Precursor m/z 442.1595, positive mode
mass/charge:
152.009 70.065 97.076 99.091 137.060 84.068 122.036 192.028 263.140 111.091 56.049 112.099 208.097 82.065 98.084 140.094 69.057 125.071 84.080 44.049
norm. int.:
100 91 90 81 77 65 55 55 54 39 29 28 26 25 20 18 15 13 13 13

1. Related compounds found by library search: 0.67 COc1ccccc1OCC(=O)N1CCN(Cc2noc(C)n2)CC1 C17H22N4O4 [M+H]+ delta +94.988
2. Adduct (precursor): [M+H]+
3. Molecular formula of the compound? C23H24FN3O3S
4. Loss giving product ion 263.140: C9H6FNS
5. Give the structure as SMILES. COc1ccccc1OCC(=O)N1CCN(Cc2nc(-c3ccc(F)cc3)cs2)CC1
6. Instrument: Orbitrap ID-X
7. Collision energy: NCE 60%
